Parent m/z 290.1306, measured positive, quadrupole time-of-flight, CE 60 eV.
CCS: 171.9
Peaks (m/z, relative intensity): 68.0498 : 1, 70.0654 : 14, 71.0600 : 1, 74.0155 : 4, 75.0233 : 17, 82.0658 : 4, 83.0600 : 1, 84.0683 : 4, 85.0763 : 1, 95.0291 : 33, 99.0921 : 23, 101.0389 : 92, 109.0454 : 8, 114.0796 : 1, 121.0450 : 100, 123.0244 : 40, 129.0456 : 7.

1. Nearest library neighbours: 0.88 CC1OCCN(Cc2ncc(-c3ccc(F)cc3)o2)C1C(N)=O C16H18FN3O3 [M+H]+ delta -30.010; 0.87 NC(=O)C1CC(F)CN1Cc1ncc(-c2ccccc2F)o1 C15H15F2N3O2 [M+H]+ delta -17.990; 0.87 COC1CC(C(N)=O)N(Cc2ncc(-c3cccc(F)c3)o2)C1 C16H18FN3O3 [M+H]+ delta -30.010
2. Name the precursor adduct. [M+H]+
3. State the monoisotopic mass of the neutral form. 289.1227
4. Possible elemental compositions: C12H17F2N3O3 (-1.6 ppm), C15H16FN3O2 (+2.3 ppm), C8H21F2N5S2 (+9.3 ppm); 25 CHNOPSFCl formulas within 10 ppm
5. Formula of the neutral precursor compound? C15H16FN3O2
6. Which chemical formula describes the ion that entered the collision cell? C15H17FN3O2+
7. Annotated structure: CC1C(=O)NCCN1Cc1ncc(-c2cccc(F)c2)o1
